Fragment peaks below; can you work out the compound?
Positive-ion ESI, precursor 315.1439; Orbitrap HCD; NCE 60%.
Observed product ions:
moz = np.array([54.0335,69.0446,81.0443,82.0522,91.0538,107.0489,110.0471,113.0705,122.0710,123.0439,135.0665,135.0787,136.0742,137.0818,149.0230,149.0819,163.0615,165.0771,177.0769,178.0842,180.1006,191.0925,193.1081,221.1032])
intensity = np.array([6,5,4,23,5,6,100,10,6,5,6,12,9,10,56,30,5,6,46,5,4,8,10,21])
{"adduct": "[M+H]+", "formula": "C16H18N4O3", "smiles": "O=C(COc1ccccc1)Nc1cnc(N2CCOCC2)nc1", "name": "N-[2-(MORPHOLIN-4-YL)PYRIMIDIN-5-YL]-2-PHENOXYACETAMIDE"}
